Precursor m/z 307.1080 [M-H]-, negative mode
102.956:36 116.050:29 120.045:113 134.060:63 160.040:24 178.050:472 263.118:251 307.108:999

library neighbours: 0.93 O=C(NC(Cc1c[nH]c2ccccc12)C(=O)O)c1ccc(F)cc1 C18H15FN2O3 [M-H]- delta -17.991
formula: C18H16N2O3
fragments: 263.118 C17H15N2O-, 178.050 C9H8NO3-, 120.045 C7H6NO-
smiles: O=C(NC(Cc1c[nH]c2ccccc12)C(=O)O)c1ccccc1
name: N-benzoyltryptophan
instrument: Orbitrap ID-X
collision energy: NCE 20
